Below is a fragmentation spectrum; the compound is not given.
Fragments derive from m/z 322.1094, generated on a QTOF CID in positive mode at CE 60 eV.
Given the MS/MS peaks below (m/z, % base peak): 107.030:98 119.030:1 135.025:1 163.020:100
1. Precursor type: [M+H]+
2. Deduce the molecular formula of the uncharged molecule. C16H16FNO5
3. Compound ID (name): 2-[1-(5-fluoro-1-benzofuran-2-yl)-N-(oxan-4-yl)formamido]acetic acid
4. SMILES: O=C(O)CN(C(=O)c1cc2cc(F)ccc2o1)C1CCOCC1
